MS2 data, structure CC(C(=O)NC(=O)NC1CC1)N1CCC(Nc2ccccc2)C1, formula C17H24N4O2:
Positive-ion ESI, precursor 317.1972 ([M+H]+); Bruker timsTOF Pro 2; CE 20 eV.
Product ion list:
strong (>30%): 189.1392 260.1400
medium (5-30%): 234.1604 317.1979
weak (<5%): 139.0871
